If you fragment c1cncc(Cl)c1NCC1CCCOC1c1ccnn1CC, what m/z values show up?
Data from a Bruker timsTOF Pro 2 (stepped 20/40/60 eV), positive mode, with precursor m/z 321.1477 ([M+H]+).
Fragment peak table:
- strong [>30%]: 141.022 [C6H6ClN2+], 321.148 [C16H22ClN4O+]
- medium [5-30%]: 114.010 [C5H5ClN+], 181.134 [C10H17N2O+]
- weak [<5%]: 78.034 [C5H4N+], 81.045 [C4H5N2+], 105.045 [C6H5N2+], 109.076 [C6H9N2+], 113.003
Collision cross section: 172.1
